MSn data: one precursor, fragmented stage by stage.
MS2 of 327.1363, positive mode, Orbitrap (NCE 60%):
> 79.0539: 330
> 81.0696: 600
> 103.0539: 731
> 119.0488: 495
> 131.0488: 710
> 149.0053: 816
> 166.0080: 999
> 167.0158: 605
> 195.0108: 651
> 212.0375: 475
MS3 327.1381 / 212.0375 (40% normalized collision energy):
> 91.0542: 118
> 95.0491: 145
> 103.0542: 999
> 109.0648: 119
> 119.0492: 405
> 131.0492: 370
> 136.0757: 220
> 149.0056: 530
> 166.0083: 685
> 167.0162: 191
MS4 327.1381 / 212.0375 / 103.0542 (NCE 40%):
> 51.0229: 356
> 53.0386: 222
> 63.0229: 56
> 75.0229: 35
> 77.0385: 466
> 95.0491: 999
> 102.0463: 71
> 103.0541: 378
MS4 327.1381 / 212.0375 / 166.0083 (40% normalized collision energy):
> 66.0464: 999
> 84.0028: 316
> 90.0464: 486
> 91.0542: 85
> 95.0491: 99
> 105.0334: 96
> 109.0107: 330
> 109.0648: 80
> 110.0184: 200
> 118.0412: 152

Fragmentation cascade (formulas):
C15H23N2O4S+, minus C6H13NO gives C9H10NO3S+, minus CH3NO3S gives C8H7+
C15H23N2O4S+, minus C6H13NO gives C9H10NO3S+, minus CH4NO gives C8H6O2S+
1. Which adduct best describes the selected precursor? [M+H]+
2. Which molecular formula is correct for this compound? C15H22N2O4S
3. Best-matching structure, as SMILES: Cc1cc(C(=O)NC2CCCOCC2)cc(S(N)(=O)=O)c1C
